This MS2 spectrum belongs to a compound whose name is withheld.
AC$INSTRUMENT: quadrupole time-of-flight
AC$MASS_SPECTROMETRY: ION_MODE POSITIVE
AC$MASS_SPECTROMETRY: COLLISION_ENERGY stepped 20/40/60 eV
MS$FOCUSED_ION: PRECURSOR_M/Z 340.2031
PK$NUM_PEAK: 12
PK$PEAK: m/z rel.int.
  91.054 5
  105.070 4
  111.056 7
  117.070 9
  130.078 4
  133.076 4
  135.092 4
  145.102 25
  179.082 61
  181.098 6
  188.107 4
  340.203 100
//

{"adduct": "[M+H]+", "neutral_mass": "339.1947", "fragments": "181.098 C9H13N2O2+, 179.082 C9H11N2O2+, 145.102 C11H13+, 117.070 C9H9+, 111.056 C5H7N2O+", "formula": "C20H25N3O2", "rdbe": "10", "smiles": "Cn1ccnc1C1OCCC1C(=O)N1Cc2ccccc2C(C)(C)C1"}
